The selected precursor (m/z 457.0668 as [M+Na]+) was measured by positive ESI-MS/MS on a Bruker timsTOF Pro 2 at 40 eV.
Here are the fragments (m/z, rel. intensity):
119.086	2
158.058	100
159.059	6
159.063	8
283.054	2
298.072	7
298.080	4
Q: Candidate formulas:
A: C20H19FN2O4S2 (+1.3 ppm), C21H15FN6S2 (-1.8 ppm), C21H9F3N6O2 (+8.5 ppm); 333 CHNOPSFCl formulas within 10 ppm
Q: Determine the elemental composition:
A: C20H19FN2O4S2
Q: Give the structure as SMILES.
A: COc1ccccc1N(CC(=O)NCc1cccs1)S(=O)(=O)c1ccc(F)cc1
